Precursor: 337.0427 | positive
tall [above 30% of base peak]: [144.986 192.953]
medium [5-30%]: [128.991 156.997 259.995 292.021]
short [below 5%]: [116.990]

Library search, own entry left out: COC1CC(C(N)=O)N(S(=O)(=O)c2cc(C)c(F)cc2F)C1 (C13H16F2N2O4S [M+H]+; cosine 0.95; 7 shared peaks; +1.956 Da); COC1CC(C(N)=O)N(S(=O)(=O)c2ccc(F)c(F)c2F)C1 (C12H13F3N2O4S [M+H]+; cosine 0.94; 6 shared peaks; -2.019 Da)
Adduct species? [M+H]+
Molecular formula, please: C12H14ClFN2O4S
Count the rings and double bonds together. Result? 6
Identify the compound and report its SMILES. COC1CC(C(N)=O)N(S(=O)(=O)c2c(F)cccc2Cl)C1
Proposed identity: (2S,4S)-1-(2-chloro-6-fluorobenzenesulfonyl)-4-methoxypyrrolidine-2-carboxamide
Instrument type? Bruker timsTOF Pro 2
Which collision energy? 40 eV
CCS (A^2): 164.3
